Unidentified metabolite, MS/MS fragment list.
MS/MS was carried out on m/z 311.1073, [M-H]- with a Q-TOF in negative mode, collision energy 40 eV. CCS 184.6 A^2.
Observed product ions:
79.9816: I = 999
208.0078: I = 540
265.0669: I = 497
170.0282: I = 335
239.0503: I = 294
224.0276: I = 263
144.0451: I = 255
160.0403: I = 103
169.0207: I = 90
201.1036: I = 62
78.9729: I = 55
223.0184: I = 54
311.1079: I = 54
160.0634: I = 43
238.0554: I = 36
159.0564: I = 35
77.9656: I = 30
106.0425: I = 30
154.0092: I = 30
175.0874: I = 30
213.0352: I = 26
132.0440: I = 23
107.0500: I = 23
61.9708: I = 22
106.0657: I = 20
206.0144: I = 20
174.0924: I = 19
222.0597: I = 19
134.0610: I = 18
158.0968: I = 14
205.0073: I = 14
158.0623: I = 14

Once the [M-H]- adduct is accounted for, M = 311.1073 + 1.0073 = 312.1146 Da.
Got 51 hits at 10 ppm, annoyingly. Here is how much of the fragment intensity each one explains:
C14H20N2O4S +0.6 ppm, 99%
C9H21ClN6O2S +3.4 ppm, 87%
C8H21N6O3PS +3.9 ppm, 98%
Note: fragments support C14H20N2O4S best. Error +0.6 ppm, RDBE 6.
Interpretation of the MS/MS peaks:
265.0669 C12H13N2O3S-, loss of ethanol (C2H6O)
239.0503 C10H11N2O3S-, loss of C4H8O
224.0276 C9H8N2O3S-, loss of C5H11O
208.0078 C9H6NO3S-, loss of C5H13NO
170.0282 C7H8NO2S-, loss of C7H11NO2
144.0451 C9H6NO-, loss of C5H13NO3S
79.9816 H2NO2S-, loss of C14H17NO2
Substructures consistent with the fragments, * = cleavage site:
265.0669 *C1CC(NC(=O)c2cc(C)ccc2S(N)(=O)=O)C1
224.0276 *C(*)NC(=O)c1cc(C)ccc1S(N)(=O)=O
170.0282 *c1cc(C)ccc1S(N)(=O)=O
79.9816 *S(N)(=O)=O
Which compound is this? 5-methyl-N-[(1s,3s)-3-ethoxycyclobutyl]-2-sulfamoylbenzamide, C14H20N2O4S, SMILES CCOC1CC(NC(=O)c2cc(C)ccc2S(N)(=O)=O)C1.
